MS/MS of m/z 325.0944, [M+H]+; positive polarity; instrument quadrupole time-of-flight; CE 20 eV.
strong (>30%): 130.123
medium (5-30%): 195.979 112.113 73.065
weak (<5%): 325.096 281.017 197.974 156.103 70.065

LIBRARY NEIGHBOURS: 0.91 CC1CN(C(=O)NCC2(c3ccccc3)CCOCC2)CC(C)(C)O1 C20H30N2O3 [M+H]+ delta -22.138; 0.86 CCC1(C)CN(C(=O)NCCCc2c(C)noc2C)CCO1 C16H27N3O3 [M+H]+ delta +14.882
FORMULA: C11H15F3N4O2S
FRAGMENTS: 195.979 C4HF3N3OS+, 130.123 C7H16NO+, 112.113 C7H14N+, 73.065 C4H9O+
SMILES: N(C(=O)N(CCCCO)C1CC1)c1nnc(C(F)(F)F)s1
